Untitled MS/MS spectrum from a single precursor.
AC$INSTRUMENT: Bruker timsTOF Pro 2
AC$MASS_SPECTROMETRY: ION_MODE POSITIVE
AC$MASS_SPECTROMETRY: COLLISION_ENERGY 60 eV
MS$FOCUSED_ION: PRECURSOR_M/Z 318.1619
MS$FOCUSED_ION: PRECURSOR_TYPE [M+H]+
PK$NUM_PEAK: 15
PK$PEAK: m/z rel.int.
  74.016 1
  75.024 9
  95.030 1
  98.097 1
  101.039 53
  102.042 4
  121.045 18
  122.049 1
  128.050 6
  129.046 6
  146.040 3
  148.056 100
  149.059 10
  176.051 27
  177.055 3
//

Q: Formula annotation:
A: C17H20FN3O2
Q: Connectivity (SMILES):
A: CC1(C(N)=O)CCCCN1Cc1ccc(-c2ncco2)cc1F
